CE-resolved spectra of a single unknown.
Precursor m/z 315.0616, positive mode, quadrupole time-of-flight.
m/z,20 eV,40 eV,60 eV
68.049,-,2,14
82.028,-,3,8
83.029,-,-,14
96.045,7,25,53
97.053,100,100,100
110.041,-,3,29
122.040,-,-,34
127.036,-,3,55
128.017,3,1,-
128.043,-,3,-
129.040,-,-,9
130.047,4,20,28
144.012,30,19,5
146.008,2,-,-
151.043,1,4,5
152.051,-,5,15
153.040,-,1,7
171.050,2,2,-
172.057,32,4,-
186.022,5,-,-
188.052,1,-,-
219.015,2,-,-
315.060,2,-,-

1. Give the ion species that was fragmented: [M+H]+
2. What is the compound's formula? C13H12F2N2O3S
3. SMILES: c1(CS(=O)CC(=O)Nc2ccc(F)cc2F)cc(C)no1
